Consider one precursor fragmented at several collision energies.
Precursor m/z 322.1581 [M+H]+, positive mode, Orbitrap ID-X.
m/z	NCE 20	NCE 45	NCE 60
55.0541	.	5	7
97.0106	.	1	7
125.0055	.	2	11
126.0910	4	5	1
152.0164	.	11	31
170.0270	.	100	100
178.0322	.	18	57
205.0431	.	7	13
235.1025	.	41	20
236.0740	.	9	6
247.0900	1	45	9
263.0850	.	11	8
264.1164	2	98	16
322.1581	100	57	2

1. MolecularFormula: C16H23N3O2S
2. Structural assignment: CCCCCc1nc2sc3c(c2c(=O)n1N)CC(C)(C)OC3
